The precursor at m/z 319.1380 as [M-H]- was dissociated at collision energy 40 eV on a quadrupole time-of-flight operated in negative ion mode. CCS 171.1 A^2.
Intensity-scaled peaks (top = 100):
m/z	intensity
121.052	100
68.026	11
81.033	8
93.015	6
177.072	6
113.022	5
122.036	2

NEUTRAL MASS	320.1449
FORMULA	C16H18F2N4O
GROUPS	amide; benzene ring; aryl fluoride
SMILES	C1CCCC1(NC(=O)CCc1nnc[nH]1)c1ccc(F)cc1F
